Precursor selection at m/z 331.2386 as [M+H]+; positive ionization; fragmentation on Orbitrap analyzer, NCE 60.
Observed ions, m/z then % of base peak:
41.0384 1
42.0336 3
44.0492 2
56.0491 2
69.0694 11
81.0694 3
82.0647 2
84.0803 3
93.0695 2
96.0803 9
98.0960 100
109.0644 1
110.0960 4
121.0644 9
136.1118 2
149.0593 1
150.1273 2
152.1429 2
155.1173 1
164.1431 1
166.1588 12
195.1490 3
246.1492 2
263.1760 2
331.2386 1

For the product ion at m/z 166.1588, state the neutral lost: C9H11NO2. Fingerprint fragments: 84.0803 = tetrahydropyridinium (piperidine type). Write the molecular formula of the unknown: C20H30N2O2. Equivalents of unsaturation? 7. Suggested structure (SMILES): Cc1cccc(OCC(=O)NCC2CCN(C3CCCC3)CC2)c1.
